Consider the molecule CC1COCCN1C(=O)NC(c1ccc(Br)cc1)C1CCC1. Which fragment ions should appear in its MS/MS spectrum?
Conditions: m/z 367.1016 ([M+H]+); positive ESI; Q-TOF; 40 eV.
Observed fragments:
[168.9652|1.00 C7H6Br+ / 144.0942|0.09 C11H12+ / 102.0923|0.08 C5H12NO+ / 129.0705|0.04 / 223.0120|0.03 C11H12Br+ / 143.0865|0.02 C11H11+]
